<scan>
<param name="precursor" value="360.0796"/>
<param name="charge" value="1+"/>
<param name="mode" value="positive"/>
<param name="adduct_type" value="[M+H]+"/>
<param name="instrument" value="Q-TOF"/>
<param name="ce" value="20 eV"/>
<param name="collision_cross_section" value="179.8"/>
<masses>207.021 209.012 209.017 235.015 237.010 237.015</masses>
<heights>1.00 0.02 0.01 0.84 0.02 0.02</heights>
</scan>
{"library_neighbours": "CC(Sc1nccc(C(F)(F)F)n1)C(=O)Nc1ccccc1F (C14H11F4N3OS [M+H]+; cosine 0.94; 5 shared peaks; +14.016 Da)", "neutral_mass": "359.0715", "candidate_formulas": "C13H23Cl2NO4S (-0.4 ppm), C15H13F4N3OS (+2.2 ppm), C9H16ClF2N7O2S (-5.4 ppm), C16H14F4NO2P (+6.9 ppm), C15H11ClFN7O (+7.1 ppm); 122 CHNOPSFCl formulas within 10 ppm", "formula": "C15H13F4N3OS", "precursor_ion": "C15H14F4N3OS+", "fragments": "235.015 C8H6F3N2OS+", "name": "N-(3-fluoro-4-methylphenyl)-2-{[4-(trifluoromethyl)pyrimidin-2-yl]sulfanyl}propanamide", "smiles": "FC(F)(F)c1ccnc(SC(C)C(=O)Nc2ccc(C)c(F)c2)n1"}
